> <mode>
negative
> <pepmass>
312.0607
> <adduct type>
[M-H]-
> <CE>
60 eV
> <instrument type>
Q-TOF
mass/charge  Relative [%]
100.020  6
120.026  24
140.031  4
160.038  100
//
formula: C13H10F3N3O3
groups: amide; benzene ring; trifluoromethyl
smiles: O=C(Cn1[nH]c(=O)ccc1=O)Nc1cccc(C(F)(F)F)c1
